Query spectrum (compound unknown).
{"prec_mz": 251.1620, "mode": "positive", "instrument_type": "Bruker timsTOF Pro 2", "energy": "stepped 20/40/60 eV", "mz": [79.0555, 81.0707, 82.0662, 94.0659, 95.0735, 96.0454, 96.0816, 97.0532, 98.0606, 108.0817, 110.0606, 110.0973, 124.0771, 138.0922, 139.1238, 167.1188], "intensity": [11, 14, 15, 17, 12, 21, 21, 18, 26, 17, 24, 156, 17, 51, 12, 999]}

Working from [M+H]+: M = 251.1620 - 1.0073 = 250.1547 Da.
10 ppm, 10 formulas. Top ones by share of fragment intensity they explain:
C11H18N6O +2.1 ppm, 100%
C8H19FN6O2 -2.5 ppm, 98%
C9H23N4O2P -4.6 ppm, 89%
C16H20F2 +5.7 ppm, 2%
Candidate C11H18N6O preferred (+2.1 ppm, RDBE 6); candidates such as C8H19FN6O2 achieve the same coverage only with more heteroatom kinds.
Fragment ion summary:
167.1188 C9H15N2O+, loss of C2H4N4
138.0922 C8H12NO+, loss of C3H7N5
110.0973 C7H12N+, loss of C4H7N5O
Correct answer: CN1CC2C(CCCN2Cc2nnnn2C)C1=O with formula C11H18N6O
